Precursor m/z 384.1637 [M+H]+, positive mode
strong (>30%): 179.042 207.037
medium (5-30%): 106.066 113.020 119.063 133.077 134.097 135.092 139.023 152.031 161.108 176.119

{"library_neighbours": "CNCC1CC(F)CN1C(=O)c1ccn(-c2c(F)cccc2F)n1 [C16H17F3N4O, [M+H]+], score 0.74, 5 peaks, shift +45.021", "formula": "C20H19F2N5O", "groups": "amide, benzene ring, pyridine, piperidine, pyrazole, aryl fluoride", "name": "1-(2,6-difluorophenyl)-N-[5-(piperidin-1-yl)pyridin-2-yl]-1H-pyrazole-3-carboxamide", "smiles": "O=C(Nc1ccc(N2CCCCC2)cn1)c1ccn(-c2c(F)cccc2F)n1", "instrument": "Bruker timsTOF Pro 2", "collision_energy": "60 eV", "ccs": "197.7"}
